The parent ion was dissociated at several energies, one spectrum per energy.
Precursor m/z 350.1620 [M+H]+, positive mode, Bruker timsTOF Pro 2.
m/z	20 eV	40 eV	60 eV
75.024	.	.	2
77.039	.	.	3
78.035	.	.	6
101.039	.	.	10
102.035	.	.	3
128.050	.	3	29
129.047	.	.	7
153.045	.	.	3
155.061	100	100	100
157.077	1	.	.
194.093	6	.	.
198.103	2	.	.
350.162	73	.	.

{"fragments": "155.061 C10H7N2+; 128.050 C9H6N+; 101.039 C8H5+", "formula": "C19H19N5O2", "smiles": "Cc1nnc(C23COCC2CN(Cc2cn4ccccc4c2C#N)C3)o1"}
